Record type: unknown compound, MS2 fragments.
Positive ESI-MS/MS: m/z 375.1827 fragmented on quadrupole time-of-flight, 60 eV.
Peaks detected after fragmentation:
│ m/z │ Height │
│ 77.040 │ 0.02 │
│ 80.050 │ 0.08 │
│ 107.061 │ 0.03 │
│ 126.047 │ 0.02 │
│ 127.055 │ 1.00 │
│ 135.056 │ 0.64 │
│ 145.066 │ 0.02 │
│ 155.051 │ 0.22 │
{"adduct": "[M+H]+", "neutral_mass": "374.1743", "formula": "C22H22N4O2", "rdbe": "14", "smiles": "O=C(c1cnn2c1CCC2)N1CCN(C(=O)c2cccc3ccccc23)CC1"}
